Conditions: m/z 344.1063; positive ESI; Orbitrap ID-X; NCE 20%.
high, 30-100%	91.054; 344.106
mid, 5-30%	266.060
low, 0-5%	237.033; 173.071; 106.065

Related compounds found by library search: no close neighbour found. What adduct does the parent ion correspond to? [M+H]+. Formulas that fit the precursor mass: C17H17N3O3S (-0.1 ppm), C9H21N5O5S2 (+1.8 ppm), C12H20F3N3OS2 (-2.8 ppm); 40 CHNOPSFCl formulas within 5 ppm. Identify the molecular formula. C17H17N3O3S. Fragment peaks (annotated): 266.060 C11H12N3O3S+; 91.054 C7H7+. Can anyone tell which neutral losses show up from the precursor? C6H6 (benzene) to 266.060. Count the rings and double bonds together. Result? 11. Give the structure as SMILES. CCc1nnc(-c2cccc(S(=O)(=O)NCc3ccccc3)c2)o1. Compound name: N-benzyl-3-(5-ethyl-1,3,4-oxadiazol-2-yl)benzene-1-sulfonamide.
